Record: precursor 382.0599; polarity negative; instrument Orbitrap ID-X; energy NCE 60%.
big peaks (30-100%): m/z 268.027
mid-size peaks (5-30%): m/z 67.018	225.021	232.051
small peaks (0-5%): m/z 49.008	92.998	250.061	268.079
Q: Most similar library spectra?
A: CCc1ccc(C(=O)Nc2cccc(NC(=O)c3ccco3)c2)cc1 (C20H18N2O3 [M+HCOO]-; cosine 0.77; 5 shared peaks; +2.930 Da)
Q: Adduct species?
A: [M+HCOO]-
Q: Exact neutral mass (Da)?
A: 337.0618
Q: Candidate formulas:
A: C18H12ClN3O2 (-0.3 ppm), C9H14ClFN7O2P (-0.6 ppm), C10H22Cl2NO5P (+1.3 ppm), C13H13Cl2N7 (+2.2 ppm); 44 CHNOPSFCl formulas within 5 ppm
Q: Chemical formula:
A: C18H12ClN3O2
Q: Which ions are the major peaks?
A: 268.027 C14H7ClN3O-, 232.051 C14H6N3O-, 67.018 C4H3O-
Q: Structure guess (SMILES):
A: O=C(Nc1ccc(Cl)c(-c2nc3ccccc3[nH]2)c1)c1ccco1
